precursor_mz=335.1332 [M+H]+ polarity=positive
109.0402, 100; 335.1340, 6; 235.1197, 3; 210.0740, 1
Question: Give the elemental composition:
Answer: C13H17F3N4O3
Question: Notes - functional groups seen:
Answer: amide; carbamate; piperidine; pyrazole; trifluoromethyl
Question: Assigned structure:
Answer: Cn1cc(C(=O)NC2CCN(C(=O)OCC(F)(F)F)CC2)cn1
Question: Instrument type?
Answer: Bruker timsTOF Pro 2
Question: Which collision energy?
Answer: 20 eV
Question: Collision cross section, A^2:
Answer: 167.6
